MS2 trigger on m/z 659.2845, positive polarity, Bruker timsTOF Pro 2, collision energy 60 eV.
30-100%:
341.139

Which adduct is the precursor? [2M+Na]+. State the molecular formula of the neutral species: C19H18N4O. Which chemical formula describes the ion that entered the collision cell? C38H36N8NaO2+.
